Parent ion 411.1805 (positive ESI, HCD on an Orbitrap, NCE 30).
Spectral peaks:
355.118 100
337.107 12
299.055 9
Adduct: [M+H-H2O]+
Formula: C24H28O7
Class: Organoheterocyclic compounds > Benzopyrans > 1-benzopyrans
Smiles: COc1c(O)cc2oc3cc(O)c(CC=C(C)C)c(O)c3c(=O)c2c1CCC(C)(C)O
Name: Garcinone d
